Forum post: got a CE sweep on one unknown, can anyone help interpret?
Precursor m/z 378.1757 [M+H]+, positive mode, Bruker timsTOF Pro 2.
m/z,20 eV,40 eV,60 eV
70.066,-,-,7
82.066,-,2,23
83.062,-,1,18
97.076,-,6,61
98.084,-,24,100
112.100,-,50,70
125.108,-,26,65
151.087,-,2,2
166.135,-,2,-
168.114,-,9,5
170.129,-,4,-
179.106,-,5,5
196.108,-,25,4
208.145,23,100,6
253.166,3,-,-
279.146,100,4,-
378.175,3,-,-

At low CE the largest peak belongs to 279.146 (C13H19N4O3+); by high CE, 98.084 (C5H10N2+) is largest.
FRAGMENTS	279.146 C13H19N4O3+, 196.108 C9H14N3O2+, 125.108 C7H13N2+, 112.100 C6H12N2+, 98.084 C5H10N2+, 97.076 C5H9N2+, 83.062 C4H7N2+, 82.066 C5H8N+
FORMULA	C15H22F3N5O3
SMILES	Cc1cc(CN2CCN(C(C)C(=O)NC(=O)NCC(F)(F)F)CC2)no1
